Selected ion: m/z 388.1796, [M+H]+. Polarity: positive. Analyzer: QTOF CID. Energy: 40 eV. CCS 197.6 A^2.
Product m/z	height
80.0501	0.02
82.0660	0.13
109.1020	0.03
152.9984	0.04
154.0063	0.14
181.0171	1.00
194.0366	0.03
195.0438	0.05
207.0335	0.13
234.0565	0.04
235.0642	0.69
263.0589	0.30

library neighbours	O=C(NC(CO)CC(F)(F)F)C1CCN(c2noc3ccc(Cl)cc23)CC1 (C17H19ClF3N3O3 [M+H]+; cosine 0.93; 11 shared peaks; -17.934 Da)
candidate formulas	C21H26ClN3O2 (+2.5 ppm), C10H26ClN9O5 (-5.7 ppm), C15H33NO6S2 (-6.7 ppm), C13H27F2N5O4S (-7.4 ppm), C26H26ClN (-7.9 ppm); 80 CHNOPSFCl formulas within 10 ppm
formula	C21H26ClN3O2
fragments	263.0589 C13H12ClN2O2+, 235.0642 C12H12ClN2O+, 207.0335 C10H8ClN2O+, 181.0171 C8H6ClN2O+, 154.0063 C7H5ClNO+, 109.1020 C8H13+, 82.0660 C5H8N+
smiles	O=C(NCC(C1CC1)C1CC1)C1CCN(c2noc3ccc(Cl)cc23)CC1
